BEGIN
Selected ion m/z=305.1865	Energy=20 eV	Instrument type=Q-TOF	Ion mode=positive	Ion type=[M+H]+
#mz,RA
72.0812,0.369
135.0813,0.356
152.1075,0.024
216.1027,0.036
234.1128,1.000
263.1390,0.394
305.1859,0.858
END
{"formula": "C17H24N2O3", "smiles": "COc1ccccc1CCNC(=O)C1CC(=O)N(C(C)C)C1"}
